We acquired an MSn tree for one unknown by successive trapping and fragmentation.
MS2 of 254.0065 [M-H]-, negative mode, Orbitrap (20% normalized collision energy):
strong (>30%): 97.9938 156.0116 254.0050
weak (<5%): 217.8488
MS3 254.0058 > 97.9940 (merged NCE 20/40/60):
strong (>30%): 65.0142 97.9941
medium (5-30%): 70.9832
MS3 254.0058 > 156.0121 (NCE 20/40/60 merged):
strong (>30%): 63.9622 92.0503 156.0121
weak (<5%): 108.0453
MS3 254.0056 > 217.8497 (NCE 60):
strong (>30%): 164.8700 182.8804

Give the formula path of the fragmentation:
C9H8N3O2S2- -(C6H6NO2S)-> C3H2N2S-
C9H8N3O2S2- -(C3H2N2S)-> C6H6NO2S-
Formula	C9H9N3O2S2
Class	Benzenoids > Benzene and substituted derivatives > Benzenesulfonamides
Smiles	Nc1ccc(S(=O)(=O)Nc2nccs2)cc1
Name	sulfathiazole
